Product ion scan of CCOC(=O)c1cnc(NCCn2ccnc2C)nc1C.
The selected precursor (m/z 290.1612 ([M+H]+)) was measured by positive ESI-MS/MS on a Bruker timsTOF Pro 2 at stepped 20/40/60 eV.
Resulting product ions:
	83.061: 47
	94.030: 45
	107.061: 46
	134.072: 189
	135.055: 24
	162.067: 321
	180.077: 914
	208.109: 999
	290.162: 77
CCS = 171.4
